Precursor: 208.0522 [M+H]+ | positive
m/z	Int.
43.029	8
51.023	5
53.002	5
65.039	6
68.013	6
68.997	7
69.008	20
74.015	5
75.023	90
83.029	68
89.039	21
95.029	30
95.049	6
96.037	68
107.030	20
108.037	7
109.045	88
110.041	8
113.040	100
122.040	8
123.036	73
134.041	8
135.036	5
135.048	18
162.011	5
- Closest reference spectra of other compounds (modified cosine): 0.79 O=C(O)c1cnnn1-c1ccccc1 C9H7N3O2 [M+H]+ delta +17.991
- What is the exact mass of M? 207.0444
- Candidate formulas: C10H10NO2P (0.0 ppm), C11H10ClNO (-0.8 ppm), C9H6FN3O2 (+2.5 ppm), C6H7F2N3O3 (-3.0 ppm)
- Give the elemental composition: C9H6FN3O2
- Assign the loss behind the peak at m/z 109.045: C2HN3O2
- Motif-indicating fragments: 109.045 = fluorobenzyl
- Unsaturation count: 8
- Substructure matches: carboxylic acid; benzene ring; aryl fluoride
- Structure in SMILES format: O=C(O)c1cnnn1-c1cccc(F)c1
- MS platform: Orbitrap ID-X
- Collision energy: NCE 60
